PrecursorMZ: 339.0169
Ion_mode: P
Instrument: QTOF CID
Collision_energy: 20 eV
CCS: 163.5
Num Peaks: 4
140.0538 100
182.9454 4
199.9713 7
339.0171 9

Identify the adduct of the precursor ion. [M+H]+. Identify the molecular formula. C14H15BrN2OS. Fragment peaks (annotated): 199.9713 C7H7BrNO+, 182.9454 C7H4BrO+, 140.0538 C7H10NS+. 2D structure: n1ccsc1C(C)(CC)NC(=O)c1ccccc1Br.
